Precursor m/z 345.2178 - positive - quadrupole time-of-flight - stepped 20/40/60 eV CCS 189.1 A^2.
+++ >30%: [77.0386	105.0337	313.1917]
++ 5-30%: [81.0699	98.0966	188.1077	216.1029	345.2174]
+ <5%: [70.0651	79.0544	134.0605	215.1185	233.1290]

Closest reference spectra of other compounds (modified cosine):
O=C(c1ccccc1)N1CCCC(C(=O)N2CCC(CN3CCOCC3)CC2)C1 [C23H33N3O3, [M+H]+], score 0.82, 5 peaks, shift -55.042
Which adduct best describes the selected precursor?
[M+H]+
Formula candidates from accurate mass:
C20H28N2O3 (+1.5 ppm), C14H29N6O2P (+4.5 ppm), C12H29FN4O6 (+9.9 ppm); 27 CHNOPSFCl formulas within 10 ppm
What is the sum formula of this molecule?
C20H28N2O3
Characteristic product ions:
105.0337 = benzoyl, 77.0386 = phenyl
SMILES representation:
COC1(C(C)NC(=O)C2CCN(C(=O)c3ccccc3)CC2)CCC1
